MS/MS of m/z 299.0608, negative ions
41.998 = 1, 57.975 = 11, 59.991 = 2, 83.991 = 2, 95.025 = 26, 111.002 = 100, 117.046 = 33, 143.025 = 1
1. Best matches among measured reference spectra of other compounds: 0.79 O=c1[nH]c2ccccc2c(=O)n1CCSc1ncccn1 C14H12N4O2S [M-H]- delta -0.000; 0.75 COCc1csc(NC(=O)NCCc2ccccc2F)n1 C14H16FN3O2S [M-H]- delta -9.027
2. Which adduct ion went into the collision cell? [M-H]-
3. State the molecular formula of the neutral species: C14H12N4O2S
4. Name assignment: 2-(2-pyrimidinylsulfanyl)ethyl 3-cyanophenylcarbamate
5. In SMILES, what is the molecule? c1(NC(=O)OCCSc2ncccn2)cccc(C#N)c1
6. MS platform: Orbitrap ID-X
7. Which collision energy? 60% (normalized)
